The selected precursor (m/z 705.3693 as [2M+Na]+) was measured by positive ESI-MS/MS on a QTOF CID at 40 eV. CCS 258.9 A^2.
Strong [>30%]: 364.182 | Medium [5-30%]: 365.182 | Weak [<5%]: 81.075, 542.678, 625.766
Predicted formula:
C17H25F2N3O2
